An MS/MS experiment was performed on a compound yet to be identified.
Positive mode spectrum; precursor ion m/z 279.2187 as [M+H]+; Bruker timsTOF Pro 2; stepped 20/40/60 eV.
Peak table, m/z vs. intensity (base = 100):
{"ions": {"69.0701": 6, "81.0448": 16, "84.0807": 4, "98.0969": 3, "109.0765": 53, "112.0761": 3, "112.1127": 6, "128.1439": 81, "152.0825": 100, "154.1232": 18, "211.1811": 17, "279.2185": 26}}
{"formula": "C15H26N4O", "smiles": "c1ccn(CCCNC(=O)N2CCCC(C)(C)CC2)n1"}
